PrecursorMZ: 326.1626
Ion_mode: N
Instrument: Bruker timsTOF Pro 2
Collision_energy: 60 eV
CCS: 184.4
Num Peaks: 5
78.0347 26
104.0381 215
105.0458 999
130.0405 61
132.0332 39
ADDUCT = [M-H]-
CANDIDATE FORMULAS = C17H21N5O2 (+1.1 ppm), C14H25ClF3N3 (+3.0 ppm), C9H26ClN9S (-6.6 ppm); 30 CHNOPSFCl formulas within 10 ppm
FORMULA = C17H21N5O2
FRAGMENTS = 130.0405 C7H4N3-, 105.0458 C6H5N2-, 104.0381 C6H4N2-
SMILES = c1(C#N)cc(C(=O)NCC2CCCOC2c2ccnn2C)c(C)[nH]1
